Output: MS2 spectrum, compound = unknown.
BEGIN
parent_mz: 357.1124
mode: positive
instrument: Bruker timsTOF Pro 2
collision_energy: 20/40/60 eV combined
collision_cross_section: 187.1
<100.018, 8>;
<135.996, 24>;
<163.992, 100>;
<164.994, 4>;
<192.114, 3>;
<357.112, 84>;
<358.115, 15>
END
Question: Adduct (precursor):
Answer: [M+H]+
Question: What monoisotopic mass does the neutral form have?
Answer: 356.1040
Question: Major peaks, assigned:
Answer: 163.992 C8H3ClNO+; 135.996 C7H3ClN+; 100.018 C7H2N+
Question: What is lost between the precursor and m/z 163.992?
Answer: C10H15N3O
Question: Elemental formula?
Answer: C18H17ClN4O2
Question: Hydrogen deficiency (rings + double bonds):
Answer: 12
Question: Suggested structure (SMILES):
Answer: Cc1nnc(C23CCCC2CN(C(=O)c2ccc(Cl)c(C#N)c2)C3)o1
